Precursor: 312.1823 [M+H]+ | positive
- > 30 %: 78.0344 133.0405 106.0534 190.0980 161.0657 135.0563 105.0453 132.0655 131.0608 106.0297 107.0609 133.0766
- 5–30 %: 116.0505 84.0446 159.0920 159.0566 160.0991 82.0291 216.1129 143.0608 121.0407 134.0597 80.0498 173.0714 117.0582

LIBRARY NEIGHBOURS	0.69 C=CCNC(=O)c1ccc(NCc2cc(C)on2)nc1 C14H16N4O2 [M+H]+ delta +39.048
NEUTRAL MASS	311.1746
FORMULA	C17H21N5O
SMILES	C=CCNC(=O)c1ccc(N2CCC(n3ccnc3)CC2)nc1
INSTRUMENT	Bruker timsTOF Pro 2
COLLISION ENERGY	60 eV
CCS	168.7
